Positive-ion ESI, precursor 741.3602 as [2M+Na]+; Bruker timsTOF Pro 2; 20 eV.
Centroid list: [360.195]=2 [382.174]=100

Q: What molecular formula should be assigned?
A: C19H25N3O4
